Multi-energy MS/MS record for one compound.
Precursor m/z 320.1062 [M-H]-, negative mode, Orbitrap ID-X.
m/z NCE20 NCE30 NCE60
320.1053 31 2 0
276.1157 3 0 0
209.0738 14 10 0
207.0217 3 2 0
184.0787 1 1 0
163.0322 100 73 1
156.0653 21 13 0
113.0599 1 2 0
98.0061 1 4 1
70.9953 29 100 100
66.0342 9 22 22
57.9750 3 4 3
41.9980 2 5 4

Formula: C15H19N3O3S
Smiles: CCC(C)C(NC(=O)c1sc(-n2cccc2)nc1C)C(=O)O
Name: EiM08-09946
